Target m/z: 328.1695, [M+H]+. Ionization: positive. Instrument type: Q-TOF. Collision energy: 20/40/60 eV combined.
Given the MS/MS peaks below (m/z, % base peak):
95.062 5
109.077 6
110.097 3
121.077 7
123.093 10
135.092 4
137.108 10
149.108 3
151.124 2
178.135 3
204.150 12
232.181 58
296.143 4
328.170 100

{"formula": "C15H25N3O3S", "smiles": "c1cc(C2CCN(S(=O)(=O)C3(COC)CC3)CC2)n(CC)n1", "name": "4-(1-ethyl-1H-pyrazol-5-yl)-1-{[1-(methoxymethyl)cyclopropyl]sulfonyl}piperidine"}
